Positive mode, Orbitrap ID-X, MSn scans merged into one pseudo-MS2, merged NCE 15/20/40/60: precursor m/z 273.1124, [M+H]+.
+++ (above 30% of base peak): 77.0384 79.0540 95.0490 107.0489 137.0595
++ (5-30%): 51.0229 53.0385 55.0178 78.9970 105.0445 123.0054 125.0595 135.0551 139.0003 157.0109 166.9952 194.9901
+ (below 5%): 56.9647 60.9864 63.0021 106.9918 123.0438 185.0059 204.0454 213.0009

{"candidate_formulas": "C16H16O4 (+1.0 ppm), C9H22ClN2O3P (-2.0 ppm), C11H19F3O2S (-2.4 ppm), C13H17FO5 (-3.2 ppm), C10H17N4O3P (+4.8 ppm); 15 CHNOPSFCl formulas within 5 ppm", "formula": "C16H16O4", "fragments": "137.0595 C8H9O2+, 107.0489 C7H7O+, 95.0490 C6H7O+, 79.0540 C6H7+, 77.0384 C6H5+", "diagnostic_ions": "107.0489 = hydroxybenzyl; 77.0384 = phenyl", "class": "Linear 1,3-diarylpropanoids", "np_class": "Shikimates and Phenylpropanoids / Flavonoids", "smiles": "COc1cc(O)ccc1CCC(=O)c1ccc(O)cc1", "name": "Loureirin C"}
